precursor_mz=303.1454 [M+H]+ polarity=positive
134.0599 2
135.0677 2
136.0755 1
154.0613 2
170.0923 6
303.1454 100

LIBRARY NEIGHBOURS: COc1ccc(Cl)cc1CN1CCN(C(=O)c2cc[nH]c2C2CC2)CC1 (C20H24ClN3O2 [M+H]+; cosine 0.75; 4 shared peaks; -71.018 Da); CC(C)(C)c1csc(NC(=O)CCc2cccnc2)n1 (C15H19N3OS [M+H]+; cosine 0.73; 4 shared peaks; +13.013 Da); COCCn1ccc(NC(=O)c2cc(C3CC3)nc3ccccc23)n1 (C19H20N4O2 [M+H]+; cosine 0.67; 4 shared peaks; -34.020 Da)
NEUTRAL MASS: 302.1379
CANDIDATE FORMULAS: C15H18N4O3 (+0.8 ppm), C8H24ClN6O2P (-1.9 ppm), C9H24Cl2N6O (-2.5 ppm), C11H22F3N2O2P (+3.4 ppm), C9H19N8O2P (+4.2 ppm); 16 CHNOPSFCl formulas within 5 ppm
FORMULA: C15H18N4O3
FRAGMENTS: 170.0923 C7H12N3O2+
SMILES: CCN(N=Cc1ccc(OC)cc1)c1cc(=O)n(C)c(=O)[nH]1
INSTRUMENT: Orbitrap ID-X
COLLISION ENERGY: NCE 20%
